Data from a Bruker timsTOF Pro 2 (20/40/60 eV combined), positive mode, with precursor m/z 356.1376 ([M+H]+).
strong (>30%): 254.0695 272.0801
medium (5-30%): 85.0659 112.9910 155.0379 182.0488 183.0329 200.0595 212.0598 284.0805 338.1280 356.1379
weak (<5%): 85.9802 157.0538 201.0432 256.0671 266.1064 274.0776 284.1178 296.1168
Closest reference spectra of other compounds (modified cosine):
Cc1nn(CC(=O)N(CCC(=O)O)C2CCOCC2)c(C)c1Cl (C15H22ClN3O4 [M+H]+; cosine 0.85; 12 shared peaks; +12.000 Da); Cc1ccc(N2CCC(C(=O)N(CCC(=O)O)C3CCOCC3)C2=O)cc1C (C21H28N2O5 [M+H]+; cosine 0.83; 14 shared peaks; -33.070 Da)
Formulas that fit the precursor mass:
C11H19F2N5O6 (0.0 ppm), C16H22ClN3O4 (+1.2 ppm), C13H26ClN3O4S (-8.3 ppm); 69 CHNOPSFCl formulas within 10 ppm
What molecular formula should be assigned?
C16H22ClN3O4
Going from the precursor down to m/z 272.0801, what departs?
C5H8O
What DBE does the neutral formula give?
7
List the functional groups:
carboxylic acid, amide, pyrimidine, aryl chloride
Resolved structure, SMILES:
CC(C)c1ncc(Cl)c(C(=O)N(CCC(=O)O)C2CCOCC2)n1
